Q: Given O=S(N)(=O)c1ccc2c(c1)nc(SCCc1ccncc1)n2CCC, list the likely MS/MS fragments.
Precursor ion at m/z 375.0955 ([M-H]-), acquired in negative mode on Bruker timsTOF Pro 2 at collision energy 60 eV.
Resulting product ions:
m/e	117.048	134.042	144.056	148.011	149.030	163.021	190.058	196.019	226.984	226.991	227.990	270.033
intensity	8	6	10	70	5	52	100	18	11	5	79	10
assignment	-	-	-	-	-	-	C10H10N2S-	C7H6N3O2S-	C7H5N3O2S2-	-	C7H6N3O2S2-	-
CCS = 195.5
